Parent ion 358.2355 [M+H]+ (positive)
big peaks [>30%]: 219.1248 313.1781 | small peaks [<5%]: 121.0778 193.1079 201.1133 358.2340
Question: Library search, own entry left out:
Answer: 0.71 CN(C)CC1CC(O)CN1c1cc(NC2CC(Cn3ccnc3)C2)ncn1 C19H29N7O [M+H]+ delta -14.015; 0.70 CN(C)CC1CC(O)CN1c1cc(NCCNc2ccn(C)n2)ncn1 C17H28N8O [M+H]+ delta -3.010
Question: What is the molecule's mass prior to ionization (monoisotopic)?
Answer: 357.2277
Question: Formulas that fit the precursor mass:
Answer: C18H27N7O (+1.4 ppm), C15H28FN7O2 (-1.8 ppm), C22H31NO3 (-6.1 ppm); 26 CHNOPSFCl formulas within 10 ppm
Question: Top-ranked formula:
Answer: C18H27N7O
Question: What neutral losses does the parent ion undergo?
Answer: C2H7N (dimethylamine or ethylamine) to 313.1781
Question: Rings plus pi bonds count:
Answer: 9
Question: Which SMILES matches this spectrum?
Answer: CN(C)CC1CC(O)CN1c1cc(NC2CC(c3ncc[nH]3)C2)ncn1
Question: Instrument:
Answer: Bruker timsTOF Pro 2
Question: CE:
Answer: 40 eV
Question: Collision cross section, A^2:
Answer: 193.5
